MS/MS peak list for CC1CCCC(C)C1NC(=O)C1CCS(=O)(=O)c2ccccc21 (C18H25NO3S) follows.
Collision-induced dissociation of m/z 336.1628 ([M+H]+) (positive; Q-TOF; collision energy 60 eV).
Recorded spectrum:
- INTENSE: 91.0548 [C7H7+], 115.0550 [C9H7+], 116.0628 [C9H8+], 135.0271 [C8H7S+]
- MODERATE: 134.0195 [C8H6S+], 151.0221 [C8H7OS+], 163.0220 [C9H7OS+], 181.0325 [C9H9O2S+]
- FAINT: 123.0274 [C7H7S+]
Collision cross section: 176.9
